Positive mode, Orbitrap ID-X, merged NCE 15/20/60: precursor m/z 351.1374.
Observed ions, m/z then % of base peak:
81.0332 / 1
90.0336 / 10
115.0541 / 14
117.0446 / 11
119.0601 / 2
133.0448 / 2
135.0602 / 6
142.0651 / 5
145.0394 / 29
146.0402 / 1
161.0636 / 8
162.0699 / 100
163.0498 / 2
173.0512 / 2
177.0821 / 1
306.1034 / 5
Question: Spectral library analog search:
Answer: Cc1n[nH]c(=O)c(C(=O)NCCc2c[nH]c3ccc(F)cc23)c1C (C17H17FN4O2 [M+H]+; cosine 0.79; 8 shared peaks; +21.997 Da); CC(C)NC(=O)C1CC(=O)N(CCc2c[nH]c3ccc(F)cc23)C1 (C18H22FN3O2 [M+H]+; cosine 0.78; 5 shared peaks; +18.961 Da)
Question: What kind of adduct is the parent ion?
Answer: [M+H]+
Question: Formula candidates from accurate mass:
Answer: C20H19ClN4 (+0.9 ppm), C18H15FN6O (+2.8 ppm), C16H27ClO4S (-5.0 ppm); 44 CHNOPSFCl formulas within 5 ppm
Question: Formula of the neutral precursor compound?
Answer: C18H15FN6O
Question: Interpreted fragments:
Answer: 161.0636 C10H8FN+, 142.0651 C10H8N+, 115.0541 C9H7+, 90.0336 C6H4N+
Question: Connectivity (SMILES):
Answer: O=C(NCCc1c[nH]c2ccc(F)cc12)c1ccccc1-n1cnnn1
